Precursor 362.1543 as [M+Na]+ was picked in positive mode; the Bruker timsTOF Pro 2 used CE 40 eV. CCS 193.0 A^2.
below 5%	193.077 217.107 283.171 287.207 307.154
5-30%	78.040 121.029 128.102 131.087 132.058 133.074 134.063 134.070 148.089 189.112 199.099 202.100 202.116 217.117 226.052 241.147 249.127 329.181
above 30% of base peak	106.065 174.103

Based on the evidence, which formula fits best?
C18H23F2NO3
Major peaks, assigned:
307.154 C18H21F2O2+, 174.103 C10H15NaO+, 148.089 C10H12O+, 133.074 C5H11NO3+, 106.065 C7H8N+
Resolved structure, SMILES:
O=C(COc1cc(F)cc(F)c1)N1CCC(O)C(C2CCCC2)C1
